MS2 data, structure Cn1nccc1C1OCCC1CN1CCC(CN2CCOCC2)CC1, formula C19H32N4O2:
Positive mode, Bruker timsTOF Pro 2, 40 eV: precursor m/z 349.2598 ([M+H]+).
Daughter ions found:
[262.192, 999] C15H24N3O+
[168.139, 31] C10H18NO+
[165.103, 97] C9H13N2O+
[135.092, 47] C8H11N2+
[112.112, 138] C7H14N+
[111.056, 54] C5H7N2O+
[110.097, 215] C7H12N+
CCS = 180.1
